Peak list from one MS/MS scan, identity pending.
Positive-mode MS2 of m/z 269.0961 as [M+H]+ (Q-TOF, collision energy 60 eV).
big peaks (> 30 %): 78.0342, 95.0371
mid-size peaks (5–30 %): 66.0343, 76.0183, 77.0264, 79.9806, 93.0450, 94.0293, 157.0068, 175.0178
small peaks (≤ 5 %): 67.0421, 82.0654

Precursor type [M+H]+; M(neutral) = 269.0961 - 1.0073 = 268.0888 Da.
Only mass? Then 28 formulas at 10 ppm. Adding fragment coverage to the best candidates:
C12H14ClFN4 -1.0 ppm, 95%
C10H10F2N6O +1.5 ppm, 92%
C12H16N2O3S +2.5 ppm, 100%
C8H15F2N4O2P -4.6 ppm, 93%
Checked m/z 157.0068 again - fits C5H5N2O2S+ under C12H16N2O3S, nothing fits under C12H14ClFN4.
Of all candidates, C12H16N2O3S explains the product ions best (+2.5 ppm, RDBE 6).
Peak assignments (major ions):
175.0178 C5H7N2O3S+, loss of C7H10
95.0371 C5H5NO+, loss of C7H12NO2S
94.0293 C5H4NO+, loss of C7H13NO2S
78.0342 C5H4N+, loss of C7H13NO3S
77.0264 C5H3N+, loss of C7H14NO3S
Here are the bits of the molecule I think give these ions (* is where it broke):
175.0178 *NS(=O)(=O)c1ccc(O*)nc1
95.0371 *Oc1ccc(*)cn1
94.0293 *Oc1ccc(*)cn1
78.0342 *c1ccc(*)nc1
Compound: O=S(=O)(NC1CC=CC1)c1ccc(OCC)nc1; Formula: C12H16N2O3S
